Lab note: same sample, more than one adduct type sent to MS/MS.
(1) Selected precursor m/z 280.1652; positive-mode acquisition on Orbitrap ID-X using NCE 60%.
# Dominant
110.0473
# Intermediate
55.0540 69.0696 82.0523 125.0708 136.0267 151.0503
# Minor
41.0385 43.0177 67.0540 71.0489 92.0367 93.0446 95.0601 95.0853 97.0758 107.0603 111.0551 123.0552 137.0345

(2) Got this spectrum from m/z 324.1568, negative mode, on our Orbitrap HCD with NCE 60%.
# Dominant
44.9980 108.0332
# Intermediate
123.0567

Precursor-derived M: 279.1579 from 280.1652 as [M+H]+; 279.1586 from 324.1568 as [M+HCOO]-.
- Empirical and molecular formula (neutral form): C14H21N3O3
- What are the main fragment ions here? from the [M+HCOO]- precursor, 123.0567 C6H7N2O-, 108.0332 C5H4N2O-
- Compound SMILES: CCC1(NC(=O)Nc2cccnc2OC)CCOCC1
